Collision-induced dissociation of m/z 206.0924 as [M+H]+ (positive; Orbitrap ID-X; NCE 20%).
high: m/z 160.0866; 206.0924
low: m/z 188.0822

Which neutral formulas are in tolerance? C10H11N3O2 (0.0 ppm), C5H12ClN7 (+4.2 ppm). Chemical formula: C10H11N3O2. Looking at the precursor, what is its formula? C10H12N3O2+. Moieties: carboxylic acid; pyridine; pyrazole. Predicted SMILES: O=C(O)Cn1nc(C)c2cc(C)cnc21.
